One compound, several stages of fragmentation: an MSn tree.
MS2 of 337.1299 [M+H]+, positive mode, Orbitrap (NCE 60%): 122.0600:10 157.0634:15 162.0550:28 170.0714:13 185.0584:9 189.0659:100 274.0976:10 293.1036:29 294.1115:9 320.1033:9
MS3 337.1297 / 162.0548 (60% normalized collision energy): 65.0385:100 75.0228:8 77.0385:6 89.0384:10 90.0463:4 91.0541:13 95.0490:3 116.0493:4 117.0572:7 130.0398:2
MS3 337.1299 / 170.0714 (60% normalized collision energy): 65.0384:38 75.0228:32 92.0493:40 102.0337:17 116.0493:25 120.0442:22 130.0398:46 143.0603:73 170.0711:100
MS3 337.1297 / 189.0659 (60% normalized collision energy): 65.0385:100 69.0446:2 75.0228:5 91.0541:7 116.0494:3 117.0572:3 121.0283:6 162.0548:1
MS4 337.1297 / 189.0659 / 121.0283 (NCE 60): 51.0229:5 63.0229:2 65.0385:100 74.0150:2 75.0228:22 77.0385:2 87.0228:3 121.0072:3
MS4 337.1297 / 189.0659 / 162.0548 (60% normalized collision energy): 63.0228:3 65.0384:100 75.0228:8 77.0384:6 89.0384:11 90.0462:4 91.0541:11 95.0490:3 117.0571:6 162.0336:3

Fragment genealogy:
C18H17N4O3+, minus C8H9NO3 gives C10H8N3+
Formula: C18H16N4O3
Smiles: COc1ccc(Nc2nccc(Nc3cccc(C(=O)O)c3)n2)cc1
